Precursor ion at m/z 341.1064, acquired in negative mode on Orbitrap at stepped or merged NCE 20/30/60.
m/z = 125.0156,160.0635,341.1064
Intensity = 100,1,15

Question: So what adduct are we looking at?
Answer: [M-H]-
Question: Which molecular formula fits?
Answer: C19H19ClN2O2
Question: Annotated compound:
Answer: 2-(2-chlorophenyl)-N-(1-ethyl-2-oxo-1,2,3,4-tetrahydroquinolin-6-yl)acetamide
Question: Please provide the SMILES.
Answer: CCN1C(=O)CCc2cc(NC(=O)Cc3ccccc3Cl)ccc21
